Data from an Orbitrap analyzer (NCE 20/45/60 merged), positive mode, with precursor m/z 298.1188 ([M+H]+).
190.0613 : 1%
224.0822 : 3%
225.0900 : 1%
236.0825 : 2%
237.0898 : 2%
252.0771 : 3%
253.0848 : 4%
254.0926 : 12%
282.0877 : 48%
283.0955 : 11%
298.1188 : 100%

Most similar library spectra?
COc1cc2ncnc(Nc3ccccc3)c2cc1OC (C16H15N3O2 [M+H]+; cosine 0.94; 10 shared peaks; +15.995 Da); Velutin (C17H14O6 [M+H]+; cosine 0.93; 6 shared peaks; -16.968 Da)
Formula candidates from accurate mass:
C16H15N3O3 (+0.6 ppm), C9H21ClN5O2P (-2.1 ppm), C11H18F3N3OS (-2.5 ppm), C10H16N7O2P (+4.1 ppm); 17 CHNOPSFCl formulas within 5 ppm
Formula:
C16H15N3O3
Calculated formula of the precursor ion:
C16H16N3O3+
Which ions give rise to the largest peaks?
283.0955 C15H13N3O3+, 282.0877 C15H12N3O3+, 254.0926 C14H12N3O2+
What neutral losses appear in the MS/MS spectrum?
CH3 (a methyl radical) to 283.0955
What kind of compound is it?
Benzodiazines
Functional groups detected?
phenol; methoxy; aniline nitrogen; benzene ring; pyrimidine
Name:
JANEX-1
Which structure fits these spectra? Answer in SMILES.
COc1cc2ncnc(Nc3ccc(O)cc3)c2cc1OC
